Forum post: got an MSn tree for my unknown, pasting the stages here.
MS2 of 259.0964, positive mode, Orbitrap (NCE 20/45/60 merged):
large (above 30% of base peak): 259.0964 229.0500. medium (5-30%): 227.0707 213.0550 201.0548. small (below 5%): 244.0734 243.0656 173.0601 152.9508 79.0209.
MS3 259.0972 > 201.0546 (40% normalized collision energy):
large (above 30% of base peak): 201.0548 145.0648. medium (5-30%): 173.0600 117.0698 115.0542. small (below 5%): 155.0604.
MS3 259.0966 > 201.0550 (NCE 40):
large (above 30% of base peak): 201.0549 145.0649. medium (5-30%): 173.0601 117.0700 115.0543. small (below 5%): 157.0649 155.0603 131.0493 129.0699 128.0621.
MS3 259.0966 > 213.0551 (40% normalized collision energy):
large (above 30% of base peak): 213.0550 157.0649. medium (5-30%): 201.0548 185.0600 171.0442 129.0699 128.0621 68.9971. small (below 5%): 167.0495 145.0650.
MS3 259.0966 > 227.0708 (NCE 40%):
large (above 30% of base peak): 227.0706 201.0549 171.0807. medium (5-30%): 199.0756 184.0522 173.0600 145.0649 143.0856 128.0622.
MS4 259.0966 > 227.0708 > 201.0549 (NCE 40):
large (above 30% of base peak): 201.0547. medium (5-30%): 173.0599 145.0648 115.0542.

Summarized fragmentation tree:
C15H15O4+ -(C3H6O)-> C12H9O3+
C15H15O4+ -(C3H6O)-> C12H9O3+
C15H15O4+ -(C2H6O)-> C13H9O3+
C15H15O4+ -(CH4O)-> C14H11O3+ -(C2H2)-> C12H9O3+
What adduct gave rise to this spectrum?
[M+H]+
Which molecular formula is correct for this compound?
C15H14O4
Proposed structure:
COc1c2c(cc3oc(=O)ccc13)OC(C)(C)C=C2
Which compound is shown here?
Xanthoxyletin
